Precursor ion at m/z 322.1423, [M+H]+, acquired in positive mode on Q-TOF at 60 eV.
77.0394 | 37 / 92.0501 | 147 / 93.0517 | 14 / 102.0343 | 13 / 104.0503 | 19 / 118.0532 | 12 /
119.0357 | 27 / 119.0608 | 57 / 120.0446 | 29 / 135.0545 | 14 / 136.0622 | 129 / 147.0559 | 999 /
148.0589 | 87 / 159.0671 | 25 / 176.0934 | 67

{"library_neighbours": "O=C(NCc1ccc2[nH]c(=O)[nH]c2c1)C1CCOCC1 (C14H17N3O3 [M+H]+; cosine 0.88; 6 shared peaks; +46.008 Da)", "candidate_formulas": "C8H19F4N7S (-2.7 ppm), C16H15N7O (+3.8 ppm), C15H25ClFNOS (+6.5 ppm); 39 CHNOPSFCl formulas within 10 ppm", "formula": "C16H15N7O", "fragments": "176.0934 C8H10N5+, 147.0559 C8H7N2O+, 136.0622 C5H6N5+", "smiles": "O=c1[nH]c2ccc(CNc3ncnc4c3ncn4C3CC3)cc2[nH]1"}
